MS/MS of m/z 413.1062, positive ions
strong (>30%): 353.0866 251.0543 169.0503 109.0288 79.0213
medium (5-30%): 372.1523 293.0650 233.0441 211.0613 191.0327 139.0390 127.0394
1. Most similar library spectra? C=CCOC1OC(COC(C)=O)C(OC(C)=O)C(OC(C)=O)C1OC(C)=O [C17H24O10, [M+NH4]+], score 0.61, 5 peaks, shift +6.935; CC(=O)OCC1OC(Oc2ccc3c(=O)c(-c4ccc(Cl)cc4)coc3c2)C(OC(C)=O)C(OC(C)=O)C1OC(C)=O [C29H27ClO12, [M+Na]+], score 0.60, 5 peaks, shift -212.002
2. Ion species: [M+Na]+
3. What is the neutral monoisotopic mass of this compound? 390.1162
4. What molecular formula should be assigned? C16H22O11
5. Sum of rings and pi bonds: 6
6. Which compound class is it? Organic acids and derivatives / Carboxylic acids and derivatives
7. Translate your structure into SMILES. CC(=O)OCC1OC(OC(C)=O)C(OC(C)=O)C(OC(C)=O)C1OC(C)=O
8. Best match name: beta-D-Glucose pentaacetate
9. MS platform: Orbitrap ID-X
10. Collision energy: 30% (normalized)
